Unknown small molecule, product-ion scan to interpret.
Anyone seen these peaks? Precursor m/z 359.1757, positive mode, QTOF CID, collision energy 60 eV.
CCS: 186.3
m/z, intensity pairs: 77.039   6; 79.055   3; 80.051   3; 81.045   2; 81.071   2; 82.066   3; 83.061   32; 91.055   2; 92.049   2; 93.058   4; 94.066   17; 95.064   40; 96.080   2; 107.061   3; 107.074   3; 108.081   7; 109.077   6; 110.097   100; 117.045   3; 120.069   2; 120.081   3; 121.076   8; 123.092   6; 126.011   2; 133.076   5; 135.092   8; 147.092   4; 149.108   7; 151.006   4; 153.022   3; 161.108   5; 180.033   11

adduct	[M+H]+
neutral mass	358.1673
precursor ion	C18H24ClN6+
fragments	180.033 C8H7ClN3+, 121.076 C7H9N2+, 110.097 C7H12N+, 94.066 C6H8N+, 83.061 C4H7N2+
formula	C18H23ClN6
rdbe	10
groups	tertiary amine; nitrile; pyridine; piperidine; imidazole; aryl chloride
smiles	Cc1c(Cl)cnc(NCC2CCCN(C)C2c2cncn2C)c1C#N
